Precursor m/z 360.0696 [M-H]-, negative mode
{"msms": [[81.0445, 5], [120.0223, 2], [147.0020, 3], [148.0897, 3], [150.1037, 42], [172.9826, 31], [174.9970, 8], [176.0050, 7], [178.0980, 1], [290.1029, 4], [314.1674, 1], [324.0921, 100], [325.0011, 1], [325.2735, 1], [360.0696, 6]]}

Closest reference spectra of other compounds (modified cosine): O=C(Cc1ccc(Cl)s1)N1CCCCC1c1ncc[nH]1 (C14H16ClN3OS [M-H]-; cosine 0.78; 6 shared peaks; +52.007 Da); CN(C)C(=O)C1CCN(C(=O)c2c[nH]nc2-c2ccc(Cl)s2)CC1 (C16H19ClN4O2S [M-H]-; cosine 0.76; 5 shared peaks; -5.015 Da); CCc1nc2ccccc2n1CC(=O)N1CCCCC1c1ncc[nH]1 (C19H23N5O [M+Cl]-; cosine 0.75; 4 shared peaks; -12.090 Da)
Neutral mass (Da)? 361.0764
Which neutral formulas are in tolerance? C16H22Cl2NO2P (+1.0 ppm), C16H16ClN5OS (+1.3 ppm), C10H17F6NO4S (-3.8 ppm), C12H19Cl2F6N (-8.3 ppm); 114 CHNOPSFCl formulas within 10 ppm
Suggest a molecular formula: C16H16ClN5OS
Note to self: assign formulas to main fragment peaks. 324.0921 C16H14N5OS-; 174.9970 C8H3N2OS-; 150.1037 C8H12N3-; 147.0020 C7H3N2S-; 81.0445 C4H5N2-
Best-matching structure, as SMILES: O=C(c1c[nH]nc1-c1ccc(Cl)s1)N1CCCC(c2ccn[nH]2)C1
Instrument: Bruker timsTOF Pro 2
Collision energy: 40 eV
CCS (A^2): 193.3
